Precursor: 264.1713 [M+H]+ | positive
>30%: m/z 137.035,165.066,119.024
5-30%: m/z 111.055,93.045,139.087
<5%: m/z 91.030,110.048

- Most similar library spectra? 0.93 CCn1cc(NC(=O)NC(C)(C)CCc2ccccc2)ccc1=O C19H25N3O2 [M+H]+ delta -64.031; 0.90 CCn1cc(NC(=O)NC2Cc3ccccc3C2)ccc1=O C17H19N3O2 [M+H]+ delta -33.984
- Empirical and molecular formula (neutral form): C14H21N3O2
- Identify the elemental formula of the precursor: C14H22N3O2+
- Fragment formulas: 165.066 C8H9N2O2+, 137.035 C6H5N2O2+, 119.024 C6H3N2O+, 111.055 C5H7N2O+, 93.045 C5H5N2+
- Hydrogen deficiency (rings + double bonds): 6
- Structure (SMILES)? CCn1cc(NC(=O)NC2CCCCC2)ccc1=O
- Name: 1-cyclohexyl-3-(1-ethyl-6-oxo-1,6-dihydropyridin-3-yl)urea
- Instrument: Bruker timsTOF Pro 2
- Which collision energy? 40 eV
- Collision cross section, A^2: 171.0
